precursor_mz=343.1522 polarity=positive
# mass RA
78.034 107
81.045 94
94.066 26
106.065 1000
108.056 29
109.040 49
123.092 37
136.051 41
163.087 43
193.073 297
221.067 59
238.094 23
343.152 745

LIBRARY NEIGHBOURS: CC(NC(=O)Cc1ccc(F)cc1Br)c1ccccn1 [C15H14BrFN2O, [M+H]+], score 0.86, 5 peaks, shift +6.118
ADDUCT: [M+H]+
NEUTRAL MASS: 342.1440
CANDIDATE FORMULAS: C16H18N6O3 (+2.6 ppm), C11H27ClN6S2 (+6.5 ppm), C13H28ClN2O4P (-7.6 ppm); 60 CHNOPSFCl formulas within 10 ppm
FORMULA: C16H18N6O3
FRAGMENTS: 221.067 C9H9N4O3+; 193.073 C8H9N4O2+; 163.087 C9H11N2O+; 106.065 C7H8N+; 78.034 C5H4N+
NAME: 2-(1,3-dimethyl-2,6-dioxo-2,3,6,7-tetrahydro-1H-purin-7-yl)-N-[2-(pyridin-2-yl)ethyl]acetamide
SMILES: Cn1c(=O)c2c(ncn2CC(=O)NCCc2ccccn2)n(C)c1=O
INSTRUMENT: Bruker timsTOF Pro 2
COLLISION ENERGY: stepped 20/40/60 eV
CCS: 176.3
